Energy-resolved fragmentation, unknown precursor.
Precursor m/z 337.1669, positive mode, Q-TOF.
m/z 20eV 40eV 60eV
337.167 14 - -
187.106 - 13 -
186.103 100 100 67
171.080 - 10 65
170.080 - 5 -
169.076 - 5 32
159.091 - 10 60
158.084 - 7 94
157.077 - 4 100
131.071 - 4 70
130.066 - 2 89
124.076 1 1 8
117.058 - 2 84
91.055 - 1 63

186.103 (C11H12N3+) dominates at low energy and 157.077 (C10H9N2+) at high energy.
In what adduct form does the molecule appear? [M+H]+
Which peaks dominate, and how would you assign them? 186.103 C11H12N3+, 169.076 C11H9N2+, 159.091 C10H11N2+, 158.084 C10H10N2+, 157.077 C10H9N2+, 130.066 C9H8N+, 117.058 C8H7N+, 91.055 C7H7+
From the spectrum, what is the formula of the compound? C19H20N4O2
Structure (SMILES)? COc1cccc(NC(=O)CNc2cc(-n3cccn3)ccc2C)c1
